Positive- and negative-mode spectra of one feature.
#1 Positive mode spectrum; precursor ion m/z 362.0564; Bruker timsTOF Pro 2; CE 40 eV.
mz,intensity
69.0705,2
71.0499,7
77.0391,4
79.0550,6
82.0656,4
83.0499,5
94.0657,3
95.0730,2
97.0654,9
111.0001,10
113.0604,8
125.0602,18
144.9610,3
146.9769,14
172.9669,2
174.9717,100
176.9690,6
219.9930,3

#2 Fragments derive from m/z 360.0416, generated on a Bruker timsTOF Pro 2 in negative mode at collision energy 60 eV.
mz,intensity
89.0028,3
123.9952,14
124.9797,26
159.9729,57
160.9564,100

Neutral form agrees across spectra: 361.0491 from 362.0564 as [M+H]+; 361.0489 from 360.0416 as [M-H]-.
Question: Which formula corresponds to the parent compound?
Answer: C15H17Cl2NO5
Question: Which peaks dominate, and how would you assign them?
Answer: from the [M-H]- precursor, 160.9564 C6H3Cl2O-; 124.9797 C6H2ClO-
Question: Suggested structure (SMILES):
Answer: O=C(O)CC1(NC(=O)COc2ccc(Cl)cc2Cl)CCOCC1
Question: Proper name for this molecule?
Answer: 2-{4-[2-(2,4-dichlorophenoxy)acetamido]oxan-4-yl}acetic acid
